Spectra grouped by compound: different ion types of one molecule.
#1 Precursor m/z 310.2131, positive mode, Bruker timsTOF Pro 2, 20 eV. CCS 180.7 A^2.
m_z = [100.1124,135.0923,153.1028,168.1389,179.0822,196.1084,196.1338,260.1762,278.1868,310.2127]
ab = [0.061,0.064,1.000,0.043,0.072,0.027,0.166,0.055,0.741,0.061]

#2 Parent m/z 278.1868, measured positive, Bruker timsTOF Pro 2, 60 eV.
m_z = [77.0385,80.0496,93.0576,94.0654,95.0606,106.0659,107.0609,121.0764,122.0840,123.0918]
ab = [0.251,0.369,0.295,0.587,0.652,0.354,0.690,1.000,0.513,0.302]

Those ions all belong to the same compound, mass 309.2058 from 310.2131 as [M+H]+, 309.2057 from 278.1868 as [M+H-CH3OH]+.
FORMULA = C16H27N3O3
FRAGMENTS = from the [M+H-CH3OH]+ precursor, 122.0840 C7H10N2+; 121.0764 C7H9N2+; 107.0609 C6H7N2+; 95.0606 C5H7N2+; 94.0654 C6H8N+
SMILES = CCC(CC)(CNC(=O)C1CCOC1c1ccnn1C)OC
